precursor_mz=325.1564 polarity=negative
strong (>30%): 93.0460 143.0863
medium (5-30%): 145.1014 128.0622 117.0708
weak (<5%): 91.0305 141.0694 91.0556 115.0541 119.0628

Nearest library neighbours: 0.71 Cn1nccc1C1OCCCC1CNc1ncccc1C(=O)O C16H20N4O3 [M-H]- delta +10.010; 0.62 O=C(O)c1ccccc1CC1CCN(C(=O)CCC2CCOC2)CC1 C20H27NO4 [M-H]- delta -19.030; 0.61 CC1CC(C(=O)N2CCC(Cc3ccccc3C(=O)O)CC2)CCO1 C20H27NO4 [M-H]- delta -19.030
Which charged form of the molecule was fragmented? [M-H]-
Neutral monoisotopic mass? 326.1630
Candidate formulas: C13H28Cl2N4O (-1.0 ppm), C19H22N2O3 (+1.9 ppm), C16H26ClF3O (+3.8 ppm), C19H25ClF2 (+7.3 ppm), C12H27N2O6P (+9.2 ppm); 39 CHNOPSFCl formulas within 10 ppm
Composition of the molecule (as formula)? C19H22N2O3
Major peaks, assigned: 145.1014 C11H13-, 143.0863 C11H11-, 93.0460 C5H5N2-
Which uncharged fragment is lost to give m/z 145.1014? C8H8N2O3
Which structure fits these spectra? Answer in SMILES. O=C(O)c1ccc(N2CCC(Cc3ccccc3CO)CC2)nc1
Which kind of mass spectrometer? Bruker timsTOF Pro 2
Collision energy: 60 eV
CCS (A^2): 179.9
